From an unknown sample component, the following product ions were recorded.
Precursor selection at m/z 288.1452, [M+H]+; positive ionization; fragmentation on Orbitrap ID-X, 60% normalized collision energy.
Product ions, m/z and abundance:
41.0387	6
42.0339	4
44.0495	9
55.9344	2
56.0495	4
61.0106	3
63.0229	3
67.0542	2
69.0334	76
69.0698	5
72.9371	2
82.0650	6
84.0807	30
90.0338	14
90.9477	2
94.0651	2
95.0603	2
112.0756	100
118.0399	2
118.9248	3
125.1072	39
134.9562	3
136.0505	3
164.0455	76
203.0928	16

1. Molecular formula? C14H17N5O2
2. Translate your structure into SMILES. n1cnn2c(C(=O)N(C)CCN3CCCC3=O)cccc12
